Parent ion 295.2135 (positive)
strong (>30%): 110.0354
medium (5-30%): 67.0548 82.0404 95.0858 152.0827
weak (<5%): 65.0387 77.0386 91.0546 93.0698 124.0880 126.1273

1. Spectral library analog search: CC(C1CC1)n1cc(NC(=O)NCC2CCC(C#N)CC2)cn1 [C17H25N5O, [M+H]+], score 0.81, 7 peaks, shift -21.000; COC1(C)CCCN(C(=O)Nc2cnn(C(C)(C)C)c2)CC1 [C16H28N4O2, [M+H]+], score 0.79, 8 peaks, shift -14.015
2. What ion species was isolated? [M+H]+
3. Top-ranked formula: C15H26N4O2
4. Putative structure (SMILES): CCCn1cc(NC(=O)N(C)CC2CCCCC2O)cn1
5. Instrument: Bruker timsTOF Pro 2
6. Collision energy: 60 eV
7. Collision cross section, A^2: 177.3
